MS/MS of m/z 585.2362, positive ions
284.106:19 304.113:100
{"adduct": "[2M+Na]+", "formula": "C15H17F2NO2", "instrument": "Bruker timsTOF Pro 2", "collision_energy": "stepped 20/40/60 eV", "ccs": "247.4"}
